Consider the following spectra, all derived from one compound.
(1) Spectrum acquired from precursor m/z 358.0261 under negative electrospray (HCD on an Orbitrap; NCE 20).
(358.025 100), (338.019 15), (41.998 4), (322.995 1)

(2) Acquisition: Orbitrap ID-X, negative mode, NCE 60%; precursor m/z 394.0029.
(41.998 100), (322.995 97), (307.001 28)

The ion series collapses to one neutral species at 359.0334 from 358.0261 as [M-H]-, 359.0335 from 394.0029 as [M+Cl]-.
Formula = C16H10ClF4NO2
Fragments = from the [M-H]- precursor, 338.019 C16H8ClF3NO2-; 41.998 CNO-
Smiles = COc1ccc(Cl)cc1C1(F)C(=O)Nc2cc(C(F)(F)F)ccc21
Name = Flindokalner
